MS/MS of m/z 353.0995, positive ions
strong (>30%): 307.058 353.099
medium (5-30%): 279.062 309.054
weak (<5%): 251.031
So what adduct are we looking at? [M+H]+
Uncharged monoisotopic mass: 352.0915
Suggest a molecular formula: C16H20N2O3S2
Major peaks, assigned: 307.058 C14H15N2O2S2+; 279.062 C13H15N2OS2+
Detected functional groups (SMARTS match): ester, thioether, thiophene, pyrimidine
Which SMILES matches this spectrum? CCOC(=O)C(C)CCc1nc2sc3c(c2c(=O)[nH]1)CCCS3
MS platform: Bruker timsTOF Pro 2
CE: 20 eV
CCS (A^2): 182.2
